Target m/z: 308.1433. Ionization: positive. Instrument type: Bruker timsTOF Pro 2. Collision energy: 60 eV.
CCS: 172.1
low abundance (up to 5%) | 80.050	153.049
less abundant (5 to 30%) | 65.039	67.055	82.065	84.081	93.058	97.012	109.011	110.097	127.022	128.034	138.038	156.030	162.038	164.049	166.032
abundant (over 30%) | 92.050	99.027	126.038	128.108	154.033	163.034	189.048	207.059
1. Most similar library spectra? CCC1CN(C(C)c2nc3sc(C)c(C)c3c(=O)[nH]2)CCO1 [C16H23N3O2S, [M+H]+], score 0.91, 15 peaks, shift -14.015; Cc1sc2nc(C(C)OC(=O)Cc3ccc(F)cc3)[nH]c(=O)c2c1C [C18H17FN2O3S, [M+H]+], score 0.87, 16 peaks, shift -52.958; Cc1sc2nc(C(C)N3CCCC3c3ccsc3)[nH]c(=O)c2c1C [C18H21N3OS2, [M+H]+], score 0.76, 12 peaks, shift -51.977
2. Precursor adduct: [M+H]+
3. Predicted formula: C15H21N3O2S
4. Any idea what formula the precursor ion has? C15H22N3O2S+
5. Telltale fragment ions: 84.081 = tetrahydropyridinium (piperidine type)
6. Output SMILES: Cc1sc2nc(C(C)N3CCCC(O)C3)[nH]c(=O)c2c1C
